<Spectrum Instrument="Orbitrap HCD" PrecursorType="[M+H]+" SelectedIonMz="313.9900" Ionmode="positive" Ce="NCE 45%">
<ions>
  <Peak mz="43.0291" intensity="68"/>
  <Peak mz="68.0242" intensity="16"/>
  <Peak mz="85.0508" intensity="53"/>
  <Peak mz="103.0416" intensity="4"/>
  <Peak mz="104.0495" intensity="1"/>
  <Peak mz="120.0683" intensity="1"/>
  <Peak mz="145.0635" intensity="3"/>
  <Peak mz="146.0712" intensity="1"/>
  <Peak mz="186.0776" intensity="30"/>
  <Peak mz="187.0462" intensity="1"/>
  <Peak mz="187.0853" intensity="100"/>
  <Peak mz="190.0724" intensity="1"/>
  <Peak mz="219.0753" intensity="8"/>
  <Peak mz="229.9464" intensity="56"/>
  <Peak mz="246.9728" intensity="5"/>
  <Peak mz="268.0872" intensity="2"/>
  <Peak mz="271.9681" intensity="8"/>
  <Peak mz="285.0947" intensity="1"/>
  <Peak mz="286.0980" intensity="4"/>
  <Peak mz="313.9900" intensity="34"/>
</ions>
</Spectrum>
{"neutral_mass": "312.9824", "precursor_ion": "C9H9IN5+", "fragments": "187.0853 C9H9N5+, 186.0776 C9H8N5+", "neutral_losses": "I (an iodine radical) to 187.0853, HI (hydrogen iodide) to 186.0776", "formula": "C9H8IN5", "rdbe": "8", "groups": "aniline nitrogen, benzene ring", "smiles": "Nc1nc(N)nc(-c2ccc(I)cc2)n1"}
